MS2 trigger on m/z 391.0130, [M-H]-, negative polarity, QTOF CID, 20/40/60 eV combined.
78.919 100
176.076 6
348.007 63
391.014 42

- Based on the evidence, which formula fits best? C14H18BrFN2O3S
- Determine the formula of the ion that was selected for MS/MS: C14H17BrFN2O3S-
- What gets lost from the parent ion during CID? CHNO (isocyanic acid) to 348.007
- DBE: 6
- Please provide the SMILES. CC1(CNS(=O)(=O)c2cc(C(N)=O)c(F)cc2Br)CCCC1
